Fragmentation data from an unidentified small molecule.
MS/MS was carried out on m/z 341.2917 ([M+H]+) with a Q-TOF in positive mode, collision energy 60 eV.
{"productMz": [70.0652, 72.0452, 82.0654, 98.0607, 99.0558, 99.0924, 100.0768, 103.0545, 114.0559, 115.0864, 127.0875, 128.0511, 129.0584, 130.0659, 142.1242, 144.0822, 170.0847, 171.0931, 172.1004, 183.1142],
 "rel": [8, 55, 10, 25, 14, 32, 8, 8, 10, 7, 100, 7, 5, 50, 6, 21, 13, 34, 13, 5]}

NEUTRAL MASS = 340.2838
DIAGNOSTIC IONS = 100.0768 = methylene-morpholinium
FORMULA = C18H36N4O2
RDBE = 3
NAME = N-ethyl-N-(propan-2-yl)-4-{[4-(propan-2-yl)morpholin-2-yl]methyl}piperazine-1-carboxamide
SMILES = CCN(C(=O)N1CCN(CC2CN(C(C)C)CCO2)CC1)C(C)C
